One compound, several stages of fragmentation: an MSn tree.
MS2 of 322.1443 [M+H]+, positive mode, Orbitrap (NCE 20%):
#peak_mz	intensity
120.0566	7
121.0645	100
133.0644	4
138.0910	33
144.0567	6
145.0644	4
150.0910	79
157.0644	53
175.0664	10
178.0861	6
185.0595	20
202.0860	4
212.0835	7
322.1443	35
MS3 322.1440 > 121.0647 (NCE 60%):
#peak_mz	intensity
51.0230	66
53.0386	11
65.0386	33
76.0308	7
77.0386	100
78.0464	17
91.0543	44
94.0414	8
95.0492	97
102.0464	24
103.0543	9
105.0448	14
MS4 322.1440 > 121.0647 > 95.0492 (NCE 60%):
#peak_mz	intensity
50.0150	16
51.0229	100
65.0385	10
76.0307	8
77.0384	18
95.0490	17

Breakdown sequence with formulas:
C20H20NO3+ -(C12H11NO2)-> C8H9O+ -(C2H2)-> C6H7O+
1. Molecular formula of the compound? C20H19NO3
2. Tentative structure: O=C(COc1ccc2ccccc2c1)NCCc1cccc(O)c1
